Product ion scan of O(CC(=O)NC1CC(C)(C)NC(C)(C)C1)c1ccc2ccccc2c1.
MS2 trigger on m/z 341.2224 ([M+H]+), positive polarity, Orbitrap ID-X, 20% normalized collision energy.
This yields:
mz:58.065 int:17 C3H8N+; mz:84.081 int:2 C5H10N+; mz:123.117 int:17 C9H15+; mz:268.133 int:28 C17H18NO2+; mz:324.196 int:9 C21H26NO2+; mz:341.222 int:100 C21H29N2O2+
